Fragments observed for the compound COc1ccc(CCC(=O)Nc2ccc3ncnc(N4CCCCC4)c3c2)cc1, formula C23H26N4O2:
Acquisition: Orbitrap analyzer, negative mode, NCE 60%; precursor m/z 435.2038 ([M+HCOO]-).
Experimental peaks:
strong (>30%): 119.050 [C8H7O-] 227.130 [C13H15N4-] 389.198 [C23H25N4O2-]
medium (5-30%): 41.998 [CNO-] 44.998 158.060 [C8H6N4-] 267.125 [C15H15N4O-] 330.161 [C21H20N3O-] 331.169
weak (<5%): 159.068 [C8H7N4-] 183.068 [C10H7N4-] 373.167 [C22H21N4O2-]
